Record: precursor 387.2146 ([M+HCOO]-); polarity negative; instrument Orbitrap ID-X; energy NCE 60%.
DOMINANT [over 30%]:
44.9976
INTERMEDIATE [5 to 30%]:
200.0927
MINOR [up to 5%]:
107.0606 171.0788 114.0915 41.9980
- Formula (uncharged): C18H26N6O
- Give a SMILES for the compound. CCC(CC)C(=O)NCCNc1ccc(Nc2cccc(C)n2)nn1
